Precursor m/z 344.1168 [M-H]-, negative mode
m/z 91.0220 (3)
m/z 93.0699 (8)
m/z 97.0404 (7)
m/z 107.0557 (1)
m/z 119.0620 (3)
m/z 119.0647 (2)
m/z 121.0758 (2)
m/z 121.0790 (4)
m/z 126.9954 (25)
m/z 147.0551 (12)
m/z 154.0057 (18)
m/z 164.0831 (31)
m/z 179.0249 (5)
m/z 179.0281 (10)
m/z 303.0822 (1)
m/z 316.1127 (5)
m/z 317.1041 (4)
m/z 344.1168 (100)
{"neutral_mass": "345.1244", "candidate_formulas": "C18H20ClN3O2 (-1.0 ppm), C13H23ClF3N3S (-3.6 ppm), C11H19N7O4S (+6.2 ppm), C16H16F5N3 (-6.8 ppm), C10H21ClFN5O5 (+7.4 ppm); 62 CHNOPSFCl formulas within 10 ppm", "formula": "C18H20ClN3O2", "fragments": "316.1127 C18H19ClNO2-, 179.0281 C10H8ClO-, 164.0831 C8H10N3O-, 154.0057 C7H5ClNO-, 147.0551 C8H7N2O-, 126.9954 C6H4ClO-, 97.0404 C4H5N2O-, 93.0699 C7H9-", "neutral_losses": "N2 (nitrogen) to 316.1127", "smiles": "C(C#C)CC1(CCC(=O)NC2CCCOc3c(Cl)cccc32)N=N1", "instrument": "Bruker timsTOF Pro 2", "collision_energy": "stepped 20/40/60 eV", "ccs": "181.6"}
